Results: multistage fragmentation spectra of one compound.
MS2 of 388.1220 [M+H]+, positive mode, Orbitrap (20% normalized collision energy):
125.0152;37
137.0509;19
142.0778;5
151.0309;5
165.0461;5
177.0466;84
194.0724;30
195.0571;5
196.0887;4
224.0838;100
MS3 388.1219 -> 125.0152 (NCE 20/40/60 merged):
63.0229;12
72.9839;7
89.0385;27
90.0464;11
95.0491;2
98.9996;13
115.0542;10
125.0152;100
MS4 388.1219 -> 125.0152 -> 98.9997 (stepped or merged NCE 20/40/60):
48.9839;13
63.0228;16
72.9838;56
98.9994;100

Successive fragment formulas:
C20H20ClFN3O2+ -(C13H14FN3O2)-> C7H6Cl+ -(C2H2)-> C5H4Cl+
1. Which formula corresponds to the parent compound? C20H19ClFN3O2
2. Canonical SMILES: Fc1ccc(-c2noc(CNC3(Cc4ccc(Cl)cc4)CCOC3)n2)cc1
